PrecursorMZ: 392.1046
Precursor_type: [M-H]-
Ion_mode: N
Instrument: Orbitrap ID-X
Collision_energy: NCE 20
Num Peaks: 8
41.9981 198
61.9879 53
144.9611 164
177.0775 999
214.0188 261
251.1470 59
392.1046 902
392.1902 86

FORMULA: C18H21Cl2N5O
PRECURSOR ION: C18H20Cl2N5O-
FRAGMENTS: 214.0188 C10H10Cl2N-, 177.0775 C8H9N4O-, 41.9981 CNO-
DIAGNOSTIC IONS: 41.9981 = cyanate
SMILES: Cc1nc2n(n1)CC(NC(=O)N1CCCC1c1ccc(Cl)c(Cl)c1)CC2
